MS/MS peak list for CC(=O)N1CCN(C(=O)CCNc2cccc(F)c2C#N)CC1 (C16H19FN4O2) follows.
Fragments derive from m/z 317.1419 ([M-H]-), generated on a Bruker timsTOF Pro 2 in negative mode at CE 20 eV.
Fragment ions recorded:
mzs: [127.087,135.036,169.098,317.141]
intensities: [902,92,999,467]
assignment: ["C6H11N2O-","C7H4FN2-","C8H13N2O2-","C16H18FN4O2-"]
